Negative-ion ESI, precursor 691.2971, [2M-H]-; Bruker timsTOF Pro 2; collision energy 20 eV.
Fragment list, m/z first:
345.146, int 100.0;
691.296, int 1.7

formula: C18H22N2O5
